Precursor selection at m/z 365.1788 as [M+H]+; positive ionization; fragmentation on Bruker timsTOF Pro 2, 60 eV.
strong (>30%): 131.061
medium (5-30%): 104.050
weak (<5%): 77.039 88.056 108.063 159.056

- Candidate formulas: C10H24ClF3N8O (+0.4 ppm), C18H22F2N4O2 (+1.2 ppm), C13H20N10O3 (-1.3 ppm), C16H27F2N2O3P (-3.3 ppm), C21H29FS2 (+5.6 ppm); 65 CHNOPSFCl formulas within 10 ppm
- Identify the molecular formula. C18H22F2N4O2
- Major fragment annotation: 131.061 C5H8FN2O+; 108.063 C4H8F2N+
- Class-specific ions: 77.039 = phenyl
- What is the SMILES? CCC1CN(C(=O)Cn2c(=O)cnc3ccccc32)CCN1CC(F)F
